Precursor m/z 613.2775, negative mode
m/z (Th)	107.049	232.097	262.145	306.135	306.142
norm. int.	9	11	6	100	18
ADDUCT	[2M-H]-
FORMULA	C16H21NO5
FRAGMENTS	306.135 C16H20NO5-, 262.145 C15H20NO3-, 232.097 C13H14NO3-, 107.049 C7H7O-
SMILES	COc1cc(OC)cc(C(=O)NC2(C(=O)O)CCCCC2)c1
NAME	1-(3,5-dimethoxybenzamido)cyclohexane-1-carboxylic acid
INSTRUMENT	Bruker timsTOF Pro 2
COLLISION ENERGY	stepped 20/40/60 eV
CCS	245.5
